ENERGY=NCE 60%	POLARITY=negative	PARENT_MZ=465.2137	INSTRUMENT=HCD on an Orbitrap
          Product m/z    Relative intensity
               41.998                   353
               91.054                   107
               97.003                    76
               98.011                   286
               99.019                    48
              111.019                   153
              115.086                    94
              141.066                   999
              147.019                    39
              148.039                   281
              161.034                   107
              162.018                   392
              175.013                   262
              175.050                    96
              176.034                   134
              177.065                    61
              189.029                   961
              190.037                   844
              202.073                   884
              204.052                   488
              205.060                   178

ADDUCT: [M-H]-
NEUTRAL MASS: 466.2216
PRECURSOR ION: C25H29N4O5-
FRAGMENTS: 204.052 C10H8N2O3-; 190.037 C9H6N2O3-; 189.029 C9H5N2O3-; 141.066 C6H9N2O2-; 41.998 CNO-
DIAGNOSTIC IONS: 41.998 = cyanate
FORMULA: C25H30N4O5
RDBE: 13
CLASS: Organic acids and derivatives > Carboxylic acids and derivatives > Amino acids, peptides, and analogues
GROUPS: amide; methoxy; benzene ring; pyrimidine
SMILES: COc1cc2ncn(CC(=O)NC(C(=O)NCCc3ccccc3)C(C)C)c(=O)c2cc1OC
